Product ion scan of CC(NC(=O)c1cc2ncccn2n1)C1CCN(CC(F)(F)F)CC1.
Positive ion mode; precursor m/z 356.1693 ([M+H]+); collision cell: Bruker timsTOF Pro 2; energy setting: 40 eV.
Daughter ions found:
194.1157:100[C9H15F3N+] 146.0354:71[C7H4N3O+] 138.0530:39[C5H7F3N+] 126.0532:33[C4H7F3N+] 112.0374:31[C3H5F3N+] 110.0218:7[C3H3F3N+] 163.0616:4[C7H7N4O+] 92.0310:3[C3H4F2N+] 192.1000:3[C9H13F3N+] 83.0857:2[C6H11+]
Collision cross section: 179.7
